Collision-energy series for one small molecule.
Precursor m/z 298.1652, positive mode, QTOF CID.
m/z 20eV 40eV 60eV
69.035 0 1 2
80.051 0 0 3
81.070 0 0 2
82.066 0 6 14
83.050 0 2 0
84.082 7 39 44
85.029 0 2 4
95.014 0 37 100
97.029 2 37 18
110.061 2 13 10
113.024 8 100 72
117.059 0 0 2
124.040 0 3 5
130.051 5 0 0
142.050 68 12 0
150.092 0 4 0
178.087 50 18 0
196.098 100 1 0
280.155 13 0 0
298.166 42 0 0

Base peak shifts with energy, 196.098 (C10H14NO3+) first, then 95.014 (C5H3O2+) at the top of the ramp.
Identify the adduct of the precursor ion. [M+H]+. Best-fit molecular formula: C15H23NO5. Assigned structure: O=C(O)C1(C(=O)N2CCC(OCC3CCCO3)CC2)CC1.
